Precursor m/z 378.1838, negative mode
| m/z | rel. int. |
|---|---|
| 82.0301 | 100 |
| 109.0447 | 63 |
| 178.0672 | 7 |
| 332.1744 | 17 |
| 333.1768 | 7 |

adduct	[M+HCOO]-
candidate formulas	C18H24FN3O2 (+1.0 ppm), C8H22F3N9O2 (+2.2 ppm), C13H27N5O3S (+6.4 ppm), C10H25F2N5O5 (+9.7 ppm); 26 CHNOPSFCl formulas within 10 ppm
formula	C18H24FN3O2
precursor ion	C19H25FN3O4-
fragments	178.0672 C10H9FNO-; 109.0447 C7H6F-; 82.0301 C4H4NO-
groups	lactam, urea, benzene ring, aryl fluoride
smiles	Cc1ccc(C(C)NC(=O)NCC2CC(=O)N(C3CC3)C2)cc1F
instrument	Bruker timsTOF Pro 2
collision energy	40 eV
ccs	194.0
